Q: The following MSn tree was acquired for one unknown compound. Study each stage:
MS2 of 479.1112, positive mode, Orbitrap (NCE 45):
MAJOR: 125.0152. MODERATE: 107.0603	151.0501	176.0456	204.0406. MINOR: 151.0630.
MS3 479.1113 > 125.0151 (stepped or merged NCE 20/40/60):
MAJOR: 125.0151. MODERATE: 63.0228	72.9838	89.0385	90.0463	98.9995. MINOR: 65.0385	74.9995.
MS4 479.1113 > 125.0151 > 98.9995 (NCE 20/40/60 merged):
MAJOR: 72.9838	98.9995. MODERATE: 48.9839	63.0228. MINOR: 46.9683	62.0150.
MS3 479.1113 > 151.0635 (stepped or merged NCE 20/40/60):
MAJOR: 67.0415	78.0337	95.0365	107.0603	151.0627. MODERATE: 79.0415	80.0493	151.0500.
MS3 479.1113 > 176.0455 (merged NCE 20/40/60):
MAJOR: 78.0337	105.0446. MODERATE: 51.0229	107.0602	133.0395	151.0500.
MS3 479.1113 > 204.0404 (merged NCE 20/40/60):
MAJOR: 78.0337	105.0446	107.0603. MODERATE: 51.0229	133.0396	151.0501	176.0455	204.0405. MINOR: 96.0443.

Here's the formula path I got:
C24H20ClN4O5+ -(C17H14N4O5)-> C7H6Cl+ -(C2H2)-> C5H4Cl+
C24H20ClN4O5+ -(C16H14ClNO3)-> C8H6N3O2+
C24H20ClN4O5+ -(C15H14ClNO2)-> C9H6N3O3+
Identify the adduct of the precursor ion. [M+H]+
MolecularFormula: C24H19ClN4O5
Output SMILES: O=C(Cn1c(=O)n(Cc2ccc(Cl)cc2)c(=O)c2ncccc21)Nc1ccc2c(c1)OCCO2
